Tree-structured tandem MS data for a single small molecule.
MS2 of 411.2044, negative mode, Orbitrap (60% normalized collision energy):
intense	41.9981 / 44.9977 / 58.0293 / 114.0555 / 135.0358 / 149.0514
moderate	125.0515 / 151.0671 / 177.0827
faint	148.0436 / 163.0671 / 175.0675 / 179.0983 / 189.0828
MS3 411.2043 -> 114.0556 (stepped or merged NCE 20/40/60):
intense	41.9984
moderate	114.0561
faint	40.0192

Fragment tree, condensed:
C19H28FN4O5- -(C14H20FN3O3)-> C5H8NO2-
adduct: [M+HCOO]-
formula: C18H27FN4O3
smiles: CC(=O)N1CCCN(c2ccc(F)cc2NC(=O)NC(C)(C)CO)CC1
